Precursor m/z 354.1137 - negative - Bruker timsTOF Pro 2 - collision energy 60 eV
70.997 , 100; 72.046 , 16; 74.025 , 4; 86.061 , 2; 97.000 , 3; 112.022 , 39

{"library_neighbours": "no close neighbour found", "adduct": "[M-H]-", "neutral_mass": "355.1202", "formula": "C15H21N3O5S", "diagnostic_ions": "74.025 = glycinate", "name": "2-(N-{[4-(2,4-dimethyl-1,3-thiazole-5-carbonyl)morpholin-2-yl]methyl}acetamido)acetic acid", "smiles": "CC(=O)N(CC(=O)O)CC1CN(C(=O)c2sc(C)nc2C)CCO1"}
